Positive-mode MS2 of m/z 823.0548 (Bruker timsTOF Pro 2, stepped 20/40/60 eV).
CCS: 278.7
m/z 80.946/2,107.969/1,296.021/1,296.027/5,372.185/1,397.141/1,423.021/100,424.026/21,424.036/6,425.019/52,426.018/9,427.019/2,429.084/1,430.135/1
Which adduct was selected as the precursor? [2M+Na]+
Chemical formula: C16H17ClN2O4S2
Predicted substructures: amide; sulfone; benzene ring; thiazole; aryl chloride
Propose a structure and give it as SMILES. c1cc(OCc2nc(C(=O)NC3(C)CCS(=O)(=O)C3)cs2)ccc1Cl
